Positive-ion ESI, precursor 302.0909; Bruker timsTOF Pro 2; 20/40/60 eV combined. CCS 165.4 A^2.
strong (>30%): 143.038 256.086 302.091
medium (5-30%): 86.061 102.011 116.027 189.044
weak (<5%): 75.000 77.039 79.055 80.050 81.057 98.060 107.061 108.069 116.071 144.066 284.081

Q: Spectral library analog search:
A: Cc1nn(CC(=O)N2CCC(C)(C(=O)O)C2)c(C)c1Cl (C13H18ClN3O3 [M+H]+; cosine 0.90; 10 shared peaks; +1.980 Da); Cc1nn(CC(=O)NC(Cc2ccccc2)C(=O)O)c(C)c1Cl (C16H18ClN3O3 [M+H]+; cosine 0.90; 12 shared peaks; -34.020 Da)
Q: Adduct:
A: [M+H]+
Q: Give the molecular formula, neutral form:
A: C12H16ClN3O4
Q: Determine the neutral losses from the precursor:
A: CH2O2 (formic acid (or H2O + CO)) to 256.086
Q: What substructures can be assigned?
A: carboxylic acid, amide, morpholine, pyrazole, aryl chloride
Q: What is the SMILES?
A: Cc1nn(CC(=O)N2CCOCC2C(=O)O)c(C)c1Cl
